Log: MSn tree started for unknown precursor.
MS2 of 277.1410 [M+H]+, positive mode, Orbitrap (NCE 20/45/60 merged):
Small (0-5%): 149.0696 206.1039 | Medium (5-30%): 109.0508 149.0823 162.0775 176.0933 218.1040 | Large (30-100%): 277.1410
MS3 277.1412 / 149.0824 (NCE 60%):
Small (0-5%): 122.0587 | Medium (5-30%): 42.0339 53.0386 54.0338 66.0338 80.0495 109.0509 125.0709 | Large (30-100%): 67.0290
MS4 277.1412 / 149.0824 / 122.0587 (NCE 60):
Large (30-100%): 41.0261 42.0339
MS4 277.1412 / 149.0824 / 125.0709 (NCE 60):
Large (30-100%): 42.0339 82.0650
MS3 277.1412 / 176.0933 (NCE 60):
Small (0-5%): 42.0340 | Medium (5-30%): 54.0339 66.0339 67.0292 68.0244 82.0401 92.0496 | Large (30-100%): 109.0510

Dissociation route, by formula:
C12H17N6O2+, minus C4H7NO2 gives C8H10N5+
formula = C12H16N6O2
smiles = CNC(=O)C1CN(c2cc(C)nc3ncnn23)CCO1
